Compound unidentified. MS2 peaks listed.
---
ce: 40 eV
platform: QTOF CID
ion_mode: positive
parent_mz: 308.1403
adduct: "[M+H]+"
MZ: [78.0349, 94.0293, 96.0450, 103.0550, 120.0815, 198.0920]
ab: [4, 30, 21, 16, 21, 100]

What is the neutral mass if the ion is [M+H]+? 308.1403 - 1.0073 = 307.1330 Da.
formula_candidates=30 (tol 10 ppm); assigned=C18H17N3O2; error=+3.1 ppm; rdbe=12
Reading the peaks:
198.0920 C13H12NO+, loss of C5H6N2O
120.0815 C8H10N+, loss of C10H8N2O2
103.0550 C8H7+, loss of C10H11N3O2
96.0450 C5H6NO+, loss of C13H12N2O
94.0293 C5H4NO+, loss of C13H14N2O
78.0349 C5H4N+, loss of C13H14N2O2
Taken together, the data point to N-[2-(2-oxo-1,2-dihydropyridin-1-yl)-1-phenylethyl]-1H-pyrrole-2-carboxamide (C18H17N3O2; O=C(NC(Cn1ccccc1=O)c1ccccc1)c1ccc[nH]1).
